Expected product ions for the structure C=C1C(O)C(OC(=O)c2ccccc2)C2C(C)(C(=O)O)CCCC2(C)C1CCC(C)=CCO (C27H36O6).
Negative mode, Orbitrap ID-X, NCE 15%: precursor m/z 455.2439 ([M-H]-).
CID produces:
253.195 (100, C19H25-), 271.205 (81, C19H27O-), 60.993 (59), 121.029 (36, C7H5O2-), 333.205 (32, C20H29O4-), 173.133 (9, C13H17-), 409.168 (6), 303.195 (5, C19H27O3-), 237.164 (5, C18H21-), 219.138 (5, C14H19O2-), 241.195 (4, C18H25-), 315.194 (4, C20H27O3-), 235.148 (3), 255.174 (2, C18H23O-), 149.045 (2)
